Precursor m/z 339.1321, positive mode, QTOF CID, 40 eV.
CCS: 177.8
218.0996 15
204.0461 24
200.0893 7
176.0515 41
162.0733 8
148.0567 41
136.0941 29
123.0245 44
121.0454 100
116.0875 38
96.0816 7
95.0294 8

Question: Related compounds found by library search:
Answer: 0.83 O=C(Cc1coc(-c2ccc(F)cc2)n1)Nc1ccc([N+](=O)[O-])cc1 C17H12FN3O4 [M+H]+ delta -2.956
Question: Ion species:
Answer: [M+H]+
Question: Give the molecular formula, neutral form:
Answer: C17H17F3N2O2
Question: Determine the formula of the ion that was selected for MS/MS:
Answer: C17H18F3N2O2+
Question: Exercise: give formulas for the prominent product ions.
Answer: 204.0461 C11H7FNO2+, 162.0733 C7H10F2NO+, 148.0567 C6H8F2NO+, 136.0941 C6H12F2N+, 123.0245 C7H4FO+, 116.0875 C6H11FN+, 96.0816 C6H10N+, 95.0294 C6H4F+
Question: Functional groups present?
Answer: amide; benzene ring; piperidine; aryl fluoride
Question: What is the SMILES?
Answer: CC1CN(C(=O)Cc2coc(-c3ccc(F)cc3)n2)CCC1(F)F
Question: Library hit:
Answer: 1-(4,4-difluoro-3-methylpiperidin-1-yl)-2-[2-(4-fluorophenyl)-1,3-oxazol-4-yl]ethan-1-one
